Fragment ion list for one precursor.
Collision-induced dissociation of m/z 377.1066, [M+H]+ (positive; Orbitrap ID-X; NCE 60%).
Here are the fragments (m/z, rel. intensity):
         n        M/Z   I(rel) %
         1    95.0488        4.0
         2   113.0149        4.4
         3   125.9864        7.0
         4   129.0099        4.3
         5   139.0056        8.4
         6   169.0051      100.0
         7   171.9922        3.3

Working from [M+H]+: M = 377.1066 - 1.0073 = 376.0993 Da.
Elemental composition C19H18ClFN2O3 (+0.9 ppm, RDBE 11), picked from 71 formulas within 5 ppm.
Peak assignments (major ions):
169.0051 C8H6ClO2+, loss of C11H13FN2O
129.0099 C6H6ClO+, loss of C13H13FN2O2
125.9864 C6H3ClO+, loss of C13H16FN2O2
113.0149 C6H6Cl+, loss of C13H13FN2O3
Annotated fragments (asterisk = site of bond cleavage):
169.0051 *C(=O)c1cc(Cl)ccc1OC
129.0099 *Oc1ccc(Cl)cc1*
125.9864 *Oc1ccc(Cl)cc1*
113.0149 *c1ccc(Cl)cc1*
The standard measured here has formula C19H18ClFN2O3 and structure COc1ccc(Cl)cc1C(=O)NCC1CC(=O)N(c2ccc(F)cc2)C1.
